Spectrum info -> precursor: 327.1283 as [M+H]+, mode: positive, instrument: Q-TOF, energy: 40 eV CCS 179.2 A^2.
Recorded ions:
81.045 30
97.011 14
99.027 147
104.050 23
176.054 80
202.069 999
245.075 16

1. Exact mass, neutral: 326.1201
2. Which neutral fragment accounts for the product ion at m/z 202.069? C5H7N3O
3. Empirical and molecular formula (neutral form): C17H18N4OS
4. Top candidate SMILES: Cc1nc(-c2ccccc2)sc1C(C)NC(=O)Cn1cccn1
5. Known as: N-[1-(4-methyl-2-phenyl-1,3-thiazol-5-yl)ethyl]-2-(1H-pyrazol-1-yl)acetamide
